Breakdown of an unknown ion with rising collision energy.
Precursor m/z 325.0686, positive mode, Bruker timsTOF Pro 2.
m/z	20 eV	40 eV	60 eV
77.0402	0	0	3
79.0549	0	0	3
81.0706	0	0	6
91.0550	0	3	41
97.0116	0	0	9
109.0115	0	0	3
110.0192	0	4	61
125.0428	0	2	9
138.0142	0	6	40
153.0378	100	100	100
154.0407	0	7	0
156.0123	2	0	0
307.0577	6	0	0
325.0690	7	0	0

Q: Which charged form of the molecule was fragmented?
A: [M+H]+
Q: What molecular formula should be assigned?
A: C14H16N2O3S2
Q: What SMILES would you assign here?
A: CCc1sc(C(=O)NCc2nc(C(=O)O)c(C)s2)cc1C
